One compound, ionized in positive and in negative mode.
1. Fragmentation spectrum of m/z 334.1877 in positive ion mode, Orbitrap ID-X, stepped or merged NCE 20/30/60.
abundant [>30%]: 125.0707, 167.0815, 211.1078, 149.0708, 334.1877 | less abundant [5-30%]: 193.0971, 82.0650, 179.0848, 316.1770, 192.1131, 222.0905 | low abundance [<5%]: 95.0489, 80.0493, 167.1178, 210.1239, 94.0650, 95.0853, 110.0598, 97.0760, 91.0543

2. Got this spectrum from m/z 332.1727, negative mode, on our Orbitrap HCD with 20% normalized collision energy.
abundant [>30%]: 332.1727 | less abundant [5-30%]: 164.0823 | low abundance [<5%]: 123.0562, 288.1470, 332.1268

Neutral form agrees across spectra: 333.1804 from 334.1877 as [M+H]+; 333.1800 from 332.1727 as [M-H]-.
{"formula": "C16H23N5O3", "fragments": "from the [M-H]- precursor, 164.0823 C8H10N3O-, 123.0562 C6H7N2O-", "smiles": "CC1=NNC(=O)C1CCNC(=O)c1nn(C)c2c1CC(C)OC2C"}
